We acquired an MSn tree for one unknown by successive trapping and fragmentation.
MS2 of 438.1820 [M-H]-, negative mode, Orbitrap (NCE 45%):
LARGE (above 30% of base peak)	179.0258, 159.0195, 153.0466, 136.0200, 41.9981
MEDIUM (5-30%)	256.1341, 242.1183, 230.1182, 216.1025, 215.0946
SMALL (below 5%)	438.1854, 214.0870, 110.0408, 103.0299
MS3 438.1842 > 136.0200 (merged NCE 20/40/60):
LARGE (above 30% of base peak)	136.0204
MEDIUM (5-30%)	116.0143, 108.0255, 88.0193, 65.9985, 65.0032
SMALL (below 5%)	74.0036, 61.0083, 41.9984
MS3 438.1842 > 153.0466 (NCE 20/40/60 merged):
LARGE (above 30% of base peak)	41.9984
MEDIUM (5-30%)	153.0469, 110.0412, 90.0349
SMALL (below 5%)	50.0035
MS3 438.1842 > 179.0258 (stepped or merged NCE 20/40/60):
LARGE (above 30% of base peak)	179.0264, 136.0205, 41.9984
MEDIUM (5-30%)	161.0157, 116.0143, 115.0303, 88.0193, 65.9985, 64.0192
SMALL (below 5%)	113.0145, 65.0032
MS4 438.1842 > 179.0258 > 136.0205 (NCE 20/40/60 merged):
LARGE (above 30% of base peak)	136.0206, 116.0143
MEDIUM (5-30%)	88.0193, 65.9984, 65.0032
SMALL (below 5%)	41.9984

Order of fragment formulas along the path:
C24H25FN3O4- -(C17H22N2O3)-> C7H3FNO-
C24H25FN3O4- -(C17H19NO3)-> C7H6FN2O-
C24H25FN3O4- -(C16H21NO2)-> C8H4FN2O2- -(CHNO)-> C7H3FNO-
Neutral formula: C24H26FN3O4. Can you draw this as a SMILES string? CC1c2cc3c(cc2C2(CCCC2)CN1C(=O)Nc1ccc(F)c(C(N)=O)c1)OCCO3.
